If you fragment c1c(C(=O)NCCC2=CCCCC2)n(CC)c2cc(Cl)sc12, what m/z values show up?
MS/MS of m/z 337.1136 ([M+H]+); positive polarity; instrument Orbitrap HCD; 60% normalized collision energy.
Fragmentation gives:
mz 211.9926 intens 100 [C9H7ClNOS+]
mz 149.0287 intens 15 [C8H7NS+]
mz 183.9976 intens 12 [C8H7ClNS+]
mz 67.0537 intens 9 [C5H7+]
mz 155.9662 intens 8 [C6H3ClNS+]
mz 193.9820 intens 5 [C9H5ClNS+]
mz 148.0209 intens 4 [C8H6NS+]
mz 151.0443 intens 3 [C8H9NS+]
mz 182.9900 intens 2
mz 156.9867 intens 2
